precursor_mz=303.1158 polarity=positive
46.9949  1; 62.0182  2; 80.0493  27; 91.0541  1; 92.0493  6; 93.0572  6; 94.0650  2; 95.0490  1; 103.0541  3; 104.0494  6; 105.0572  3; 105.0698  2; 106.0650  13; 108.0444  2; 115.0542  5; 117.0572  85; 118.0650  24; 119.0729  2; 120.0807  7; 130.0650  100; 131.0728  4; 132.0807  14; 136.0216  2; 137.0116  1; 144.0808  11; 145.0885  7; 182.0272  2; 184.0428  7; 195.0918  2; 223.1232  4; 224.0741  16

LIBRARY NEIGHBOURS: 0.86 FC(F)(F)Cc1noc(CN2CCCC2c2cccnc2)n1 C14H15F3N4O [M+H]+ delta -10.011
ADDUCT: [M+H]+
FORMULA: C16H18N2O2S
FRAGMENTS: 224.0741 C11H14NO2S+, 144.0808 C10H10N+, 132.0807 C9H10N+, 130.0650 C9H8N+, 118.0650 C8H8N+, 117.0572 C8H7N+, 106.0650 C7H8N+, 80.0493 C5H6N+
SMILES: CS(=O)(=O)c1ccccc1N1CCCC1c1cccnc1
INSTRUMENT: Orbitrap ID-X
COLLISION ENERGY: NCE 60
